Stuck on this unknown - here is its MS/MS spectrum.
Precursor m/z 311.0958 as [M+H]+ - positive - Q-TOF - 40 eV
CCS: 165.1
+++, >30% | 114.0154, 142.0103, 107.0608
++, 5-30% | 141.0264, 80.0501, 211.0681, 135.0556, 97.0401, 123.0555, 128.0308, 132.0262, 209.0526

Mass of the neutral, [M+H]+ basis: 311.0958 - 1.0073 = 310.0885 Da
Within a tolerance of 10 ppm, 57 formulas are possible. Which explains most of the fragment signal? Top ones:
C13H12F2N4O3 +2.5 ppm, 100%
C8H13ClF2N8O +5.3 ppm, 100%
C11H9F3N8 -5.5 ppm, 100%
C9H19N4O4PS +6.6 ppm, 100%
C13H12F2N4O3 and C11H9F3N8 tie on the fragments. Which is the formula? C13H12F2N4O3 (+2.5 ppm, RDBE 9).
Working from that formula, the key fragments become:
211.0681 C10H9F2N2O+, loss of C3H4N2O2
142.0103 C6H2F2NO+, loss of C7H11N3O2
141.0264 C6H3F2N2+, loss of C7H10N2O3
135.0556 C7H7N2O+, loss of C6H6F2N2O2
114.0154 C5H2F2N+, loss of C8H11N3O3
107.0608 C6H7N2+, loss of C7H6F2N2O3
97.0401 C4H5N2O+, loss of C9H8F2N2O2
Annotation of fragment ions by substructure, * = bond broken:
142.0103 *C(=O)c1ncc(F)cc1F
114.0154 *c1ncc(F)cc1F
97.0401 *C(*)Oc1cn[nH]c1
Matched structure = 3,5-difluoro-N-[(3S,4S)-4-(1H-pyrazol-4-yloxy)oxolan-3-yl]pyridine-2-carboxamide, C13H12F2N4O3, O=C(NC1COCC1Oc1cn[nH]c1)c1ncc(F)cc1F
